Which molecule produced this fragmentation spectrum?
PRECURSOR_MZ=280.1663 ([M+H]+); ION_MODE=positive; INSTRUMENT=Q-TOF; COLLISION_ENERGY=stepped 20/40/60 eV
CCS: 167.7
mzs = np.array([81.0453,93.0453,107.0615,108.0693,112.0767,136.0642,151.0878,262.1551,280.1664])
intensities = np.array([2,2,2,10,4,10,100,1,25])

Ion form [M+H]+; neutral M computed as 280.1663 - 1.0073 = 279.1590.
The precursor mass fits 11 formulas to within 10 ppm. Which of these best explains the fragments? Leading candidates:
C11H22FN3O4 -1.5 ppm, 3%
C14H21N3O3 +2.6 ppm, 99%
C12H23F2N3S +3.4 ppm, 9%
C12H18FN7 -6.3 ppm, 12%
C8H22N7O2P +6.3 ppm, 12%
C14H21N3O3 explains m/z 151.0878 as C8H11N2O+, a fragment for which C12H18FN7 has no subformula.
C14H21N3O3 accounts for the largest share of fragment intensity and is selected (+2.6 ppm, RDBE 6).
Proposed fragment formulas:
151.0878 C8H11N2O+, loss of C6H11NO2
136.0642 C7H8N2O+, loss of C7H14NO2
112.0767 C6H10NO+, loss of C8H12N2O2
108.0693 C6H8N2+, loss of C8H14NO3
The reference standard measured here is 1-[1-methyl-5-(propan-2-yl)-1H-pyrazole-3-carbonyl]piperidine-4-carboxylic acid, C14H21N3O3, CC(C)c1cc(C(=O)N2CCC(C(=O)O)CC2)nn1C.
